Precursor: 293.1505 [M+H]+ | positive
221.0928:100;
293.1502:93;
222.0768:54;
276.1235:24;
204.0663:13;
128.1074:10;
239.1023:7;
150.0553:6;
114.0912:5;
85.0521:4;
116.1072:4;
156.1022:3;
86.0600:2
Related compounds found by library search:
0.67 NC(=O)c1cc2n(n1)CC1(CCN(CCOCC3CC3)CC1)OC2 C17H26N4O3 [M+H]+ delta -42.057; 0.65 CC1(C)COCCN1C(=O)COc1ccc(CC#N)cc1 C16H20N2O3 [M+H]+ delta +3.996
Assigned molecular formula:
C15H20N2O4
Formula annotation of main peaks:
276.1235 C15H18NO4+, 239.1023 C11H15N2O4+, 222.0768 C11H12NO4+, 221.0928 C11H13N2O3+, 204.0663 C11H10NO3+, 150.0553 C8H8NO2+, 128.1074 C7H14NO+, 114.0912 C6H12NO+
Structure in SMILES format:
CC1CCOCCN1C(=O)COc1ccc(C(N)=O)cc1
Instrument:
Bruker timsTOF Pro 2
Collision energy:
20 eV
Collision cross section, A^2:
174.2
